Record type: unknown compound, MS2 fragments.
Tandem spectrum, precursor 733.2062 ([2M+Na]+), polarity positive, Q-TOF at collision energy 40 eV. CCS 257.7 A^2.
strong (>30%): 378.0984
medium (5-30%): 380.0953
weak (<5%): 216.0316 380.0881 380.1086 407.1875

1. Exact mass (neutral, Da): 355.1090
2. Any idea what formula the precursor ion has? C32H42N2NaO12S2+
3. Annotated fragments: 378.0984 C16H21NNaO6S+
4. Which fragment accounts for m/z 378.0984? C16H21NNaO6S+
5. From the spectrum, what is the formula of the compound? C16H21NO6S
6. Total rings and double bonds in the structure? 7
7. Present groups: alcohol, sulfonamide, benzene ring
8. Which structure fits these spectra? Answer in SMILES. O=S(=O)(NC1CC(O)C12CCOCC2)c1cccc2c1OCCO2
